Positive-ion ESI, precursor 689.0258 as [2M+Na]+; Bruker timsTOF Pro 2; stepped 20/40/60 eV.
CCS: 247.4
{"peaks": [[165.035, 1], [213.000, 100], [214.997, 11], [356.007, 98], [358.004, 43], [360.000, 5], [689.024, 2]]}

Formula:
C12H13ClFN3OS2
What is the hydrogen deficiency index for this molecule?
7
